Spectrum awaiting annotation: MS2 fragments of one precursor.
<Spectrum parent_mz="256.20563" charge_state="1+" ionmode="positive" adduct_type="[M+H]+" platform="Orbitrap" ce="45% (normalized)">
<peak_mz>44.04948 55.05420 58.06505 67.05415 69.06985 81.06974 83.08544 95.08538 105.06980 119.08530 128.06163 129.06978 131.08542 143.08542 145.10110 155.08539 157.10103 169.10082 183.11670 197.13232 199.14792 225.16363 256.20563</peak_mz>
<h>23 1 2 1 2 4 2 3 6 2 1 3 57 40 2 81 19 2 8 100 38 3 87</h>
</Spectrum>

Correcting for [M+H]+, the parent compound comes out at 256.20563 - 1.0073 = 255.1984 Da.
Filtering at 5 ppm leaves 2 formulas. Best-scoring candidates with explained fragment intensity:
C8H23F2N7 +0.2 ppm, 69%
C18H25N -1.4 ppm, 100%
Final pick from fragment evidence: C18H25N, at -1.4 ppm, RDBE 7.
Reading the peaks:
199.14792 C15H19+, loss of C3H7N
197.13232 C15H17+, loss of C3H9N
157.10103 C12H13+, loss of C6H13N
155.08539 C12H11+, loss of C6H15N
143.08542 C11H11+, loss of C7H15N
131.08542 C10H11+, loss of C8H15N
44.04948 C2H6N+, loss of C16H20
Product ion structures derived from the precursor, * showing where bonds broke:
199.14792 *C1Cc2ccc(C)cc2C2(*)CCCCC12
197.13232 *C1Cc2ccc(C)cc2C2(*)CCCCC12
Our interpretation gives N,3-Dimethylmorphinan (C18H25N): C123CCCCC1C(Cc1ccc(C)cc12)N(C)CC3
Compound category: Alkaloids and derivatives > Morphinans
